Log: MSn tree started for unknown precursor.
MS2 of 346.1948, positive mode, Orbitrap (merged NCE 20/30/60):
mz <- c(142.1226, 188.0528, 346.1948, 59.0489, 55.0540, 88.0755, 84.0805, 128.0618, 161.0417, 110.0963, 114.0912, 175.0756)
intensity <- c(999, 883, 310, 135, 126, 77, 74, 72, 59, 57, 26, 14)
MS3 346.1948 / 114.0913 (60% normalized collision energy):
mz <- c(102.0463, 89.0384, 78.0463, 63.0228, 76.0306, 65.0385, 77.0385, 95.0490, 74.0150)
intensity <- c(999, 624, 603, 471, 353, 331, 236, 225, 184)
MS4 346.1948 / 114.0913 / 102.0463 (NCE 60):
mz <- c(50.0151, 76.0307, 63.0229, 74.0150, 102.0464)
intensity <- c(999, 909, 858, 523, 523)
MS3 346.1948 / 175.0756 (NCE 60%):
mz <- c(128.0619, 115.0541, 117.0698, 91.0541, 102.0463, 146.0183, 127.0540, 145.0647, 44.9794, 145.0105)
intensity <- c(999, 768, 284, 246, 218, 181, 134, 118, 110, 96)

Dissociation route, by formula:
C19H28N3OS+, minus C13H16N2S gives C6H12NO+
Adduct: [M+H]+
Formula: C19H27N3OS
Smiles: C1CC(NCc2ccc(-c3scnc3C)cc2)CCN1CCOC
Name: 1-(2-methoxyethyl)-N-{[4-(4-methyl-1,3-thiazol-5-yl)phenyl]methyl}piperidin-4-amine
